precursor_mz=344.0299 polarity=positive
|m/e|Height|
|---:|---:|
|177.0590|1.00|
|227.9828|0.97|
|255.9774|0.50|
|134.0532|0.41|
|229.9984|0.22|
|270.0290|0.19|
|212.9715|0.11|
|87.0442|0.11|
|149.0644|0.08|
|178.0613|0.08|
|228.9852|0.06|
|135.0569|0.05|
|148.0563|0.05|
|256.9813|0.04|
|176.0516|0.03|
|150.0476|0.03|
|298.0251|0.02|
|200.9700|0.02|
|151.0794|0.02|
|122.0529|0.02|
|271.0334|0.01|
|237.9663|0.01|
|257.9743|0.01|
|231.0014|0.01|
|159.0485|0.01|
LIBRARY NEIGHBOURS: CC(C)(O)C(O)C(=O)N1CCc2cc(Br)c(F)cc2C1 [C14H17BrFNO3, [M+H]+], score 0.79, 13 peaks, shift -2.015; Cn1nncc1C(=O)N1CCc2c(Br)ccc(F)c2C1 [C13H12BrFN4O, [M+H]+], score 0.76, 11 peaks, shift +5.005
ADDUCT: [M+H]+
FORMULA: C14H15BrFNO3
SMILES: C1Cc2cc(F)cc(Br)c2CN1C(=O)C(C)(C)C(=O)O
INSTRUMENT: Bruker timsTOF Pro 2
COLLISION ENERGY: 40 eV
CCS: 162.1
